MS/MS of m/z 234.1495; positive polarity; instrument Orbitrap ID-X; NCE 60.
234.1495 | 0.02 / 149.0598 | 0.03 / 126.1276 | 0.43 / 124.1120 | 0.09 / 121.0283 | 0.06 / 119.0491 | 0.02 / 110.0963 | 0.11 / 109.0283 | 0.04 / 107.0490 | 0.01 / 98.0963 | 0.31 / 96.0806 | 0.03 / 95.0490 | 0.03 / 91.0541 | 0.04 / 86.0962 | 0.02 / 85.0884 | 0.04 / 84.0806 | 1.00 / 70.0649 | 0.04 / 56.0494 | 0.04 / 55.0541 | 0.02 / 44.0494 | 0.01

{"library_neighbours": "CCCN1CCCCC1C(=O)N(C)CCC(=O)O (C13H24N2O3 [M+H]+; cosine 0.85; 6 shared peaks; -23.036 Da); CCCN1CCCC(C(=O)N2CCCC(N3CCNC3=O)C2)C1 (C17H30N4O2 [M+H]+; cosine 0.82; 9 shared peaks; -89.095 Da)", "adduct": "[M+H]+", "formula": "C14H19NO2", "fragments": "126.1276 C8H16N+; 124.1120 C8H14N+; 110.0963 C7H12N+; 98.0963 C6H12N+; 84.0806 C5H10N+", "class": "Benzo-1,4-dioxanes", "smiles": "c1ccc2c(c1)OCC(CN1CCCCC1)O2", "name": "Piperoxan"}
